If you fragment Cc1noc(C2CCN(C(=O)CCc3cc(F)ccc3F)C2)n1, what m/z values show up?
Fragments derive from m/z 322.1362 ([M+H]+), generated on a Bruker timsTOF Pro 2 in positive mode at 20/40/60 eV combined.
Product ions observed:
m/z 154.0985: 100 | m/z 141.0520: 49 C8H7F2+ | m/z 322.1369: 42 C16H18F2N3O2+ | m/z 101.0394: 31 | m/z 121.0457: 26 | m/z 125.0716: 25 | m/z 127.0363: 10 C7H5F2+ | m/z 98.0606: 9 C5H8NO+ | m/z 70.0655: 7 C4H8N+ | m/z 75.0231: 4 C6H3+ | m/z 69.0339: 4 C4H5O+ | m/z 97.0766: 4 C5H9N2+ | m/z 169.0468: 3 C9H7F2O+ | m/z 129.0453: 2
CCS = 170.1
